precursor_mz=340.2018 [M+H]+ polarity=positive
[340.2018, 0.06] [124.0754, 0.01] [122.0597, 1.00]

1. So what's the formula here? C20H25N3O2
2. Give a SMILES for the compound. COc1ccc(CN2CCN(C(=O)CCc3ccccc3)CC2)cn1
3. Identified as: 1-{4-[(6-METHOXYPYRIDIN-3-YL)METHYL]PIPERAZIN-1-YL}-3-PHENYLPROPAN-1-ONE
4. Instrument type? Orbitrap ID-X
5. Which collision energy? NCE 20
